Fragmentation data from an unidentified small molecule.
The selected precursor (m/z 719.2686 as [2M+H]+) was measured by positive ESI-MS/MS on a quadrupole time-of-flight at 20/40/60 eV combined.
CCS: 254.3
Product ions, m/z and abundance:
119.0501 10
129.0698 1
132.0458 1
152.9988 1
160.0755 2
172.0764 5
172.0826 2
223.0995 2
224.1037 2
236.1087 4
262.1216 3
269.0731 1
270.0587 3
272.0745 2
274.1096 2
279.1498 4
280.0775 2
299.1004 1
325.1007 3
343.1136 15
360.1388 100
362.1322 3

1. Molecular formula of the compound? C18H21N3O3S
2. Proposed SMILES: Cc1ccc(NC(=O)c2cccc(CN)c2)cc1S(=O)(=O)NC1CC1
3. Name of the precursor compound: 3-(aminomethyl)-N-[3-(cyclopropylsulfamoyl)-4-methylphenyl]benzamide
